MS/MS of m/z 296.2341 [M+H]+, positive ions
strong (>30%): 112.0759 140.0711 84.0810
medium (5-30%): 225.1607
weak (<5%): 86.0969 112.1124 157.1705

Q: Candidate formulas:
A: C13H30FN3O3 (-1.0 ppm), C16H29N3O2 (+2.9 ppm), C11H30ClN7 (+5.8 ppm), C9H26FN9O (+8.1 ppm); 6 CHNOPSFCl formulas within 10 ppm
Q: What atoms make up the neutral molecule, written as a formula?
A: C16H29N3O2
Q: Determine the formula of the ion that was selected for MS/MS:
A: C16H30N3O2+
Q: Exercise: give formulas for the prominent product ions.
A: 225.1607 C12H21N2O2+; 157.1705 C9H21N2+; 140.0711 C7H10NO2+; 112.1124 C7H14N+; 112.0759 C6H10NO+; 86.0969 C5H12N+; 84.0810 C5H10N+
Q: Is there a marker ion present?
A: 84.0810 = tetrahydropyridinium (piperidine type)
Q: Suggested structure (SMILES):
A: CCN(CCCN1CCCC1)C(=O)CN1CCCCC1=O
Q: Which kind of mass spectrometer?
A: Bruker timsTOF Pro 2
Q: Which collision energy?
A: 40 eV
Q: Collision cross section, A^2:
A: 165.6
